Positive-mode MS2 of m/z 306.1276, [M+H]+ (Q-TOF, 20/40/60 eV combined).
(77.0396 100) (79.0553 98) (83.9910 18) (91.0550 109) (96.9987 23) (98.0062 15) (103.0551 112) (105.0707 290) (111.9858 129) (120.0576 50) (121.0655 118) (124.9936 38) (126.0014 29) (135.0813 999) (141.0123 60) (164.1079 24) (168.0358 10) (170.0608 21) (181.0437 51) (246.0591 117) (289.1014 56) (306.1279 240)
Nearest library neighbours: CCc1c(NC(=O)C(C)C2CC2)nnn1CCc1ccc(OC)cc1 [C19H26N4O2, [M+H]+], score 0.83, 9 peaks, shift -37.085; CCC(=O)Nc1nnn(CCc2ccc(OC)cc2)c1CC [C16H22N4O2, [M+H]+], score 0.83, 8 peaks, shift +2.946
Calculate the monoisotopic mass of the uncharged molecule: 305.1198
Formula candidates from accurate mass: C7H21ClFN7OS (+0.8 ppm), C15H19N3O2S (+1.7 ppm), C9H19ClF3N5O (-8.8 ppm), C15H16FN3O3 (+9.0 ppm); 39 CHNOPSFCl formulas within 10 ppm
From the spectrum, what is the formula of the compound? C15H19N3O2S
Hallmark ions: 91.0550 = benzyl/tropylium, 77.0396 = phenyl
Name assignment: 2-(aminomethyl)-N-[2-(2-methoxyphenyl)ethyl]-N-methyl-1,3-thiazole-4-carboxamide
Compound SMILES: N(C)(CCc1ccccc1OC)C(=O)c1csc(CN)n1
